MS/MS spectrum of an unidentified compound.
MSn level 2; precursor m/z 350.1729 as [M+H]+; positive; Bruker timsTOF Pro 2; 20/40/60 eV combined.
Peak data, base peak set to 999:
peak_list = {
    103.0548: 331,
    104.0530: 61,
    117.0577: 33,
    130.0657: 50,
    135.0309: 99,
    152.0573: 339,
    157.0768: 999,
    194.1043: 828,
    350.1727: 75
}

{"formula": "C18H19N7O", "groups": "nitrile, urea, benzene ring, imidazole, pyrazole", "smiles": "CC(C)n1cc(C#N)c(NC(=O)NCc2ncc(-c3ccccc3)[nH]2)n1", "name": "3-[4-cyano-1-(propan-2-yl)-1H-pyrazol-3-yl]-1-[(5-phenyl-1H-imidazol-2-yl)methyl]urea"}
